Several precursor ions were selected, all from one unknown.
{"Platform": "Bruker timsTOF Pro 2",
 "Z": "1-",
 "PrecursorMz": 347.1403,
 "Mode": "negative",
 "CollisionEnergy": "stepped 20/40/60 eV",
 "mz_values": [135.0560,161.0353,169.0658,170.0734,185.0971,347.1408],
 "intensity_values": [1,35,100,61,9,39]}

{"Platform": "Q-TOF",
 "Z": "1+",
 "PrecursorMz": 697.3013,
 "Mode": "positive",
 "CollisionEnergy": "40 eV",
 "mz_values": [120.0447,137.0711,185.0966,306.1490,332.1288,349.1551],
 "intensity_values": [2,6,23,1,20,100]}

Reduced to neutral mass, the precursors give 348.1476 from 347.1403 as [M-H]-; 348.1470 from 697.3013 as [2M+H]+.
formula	C21H20N2O3
fragments	from the [2M+H]+ precursor, 349.1551 C21H21N2O3+, 332.1288 C21H18NO3+, 185.0966 C13H13O+, 137.0711 C7H9N2O+
smiles	COc1ccc2cc(C(C)C(=O)Nc3ccc(C(N)=O)cc3)ccc2c1
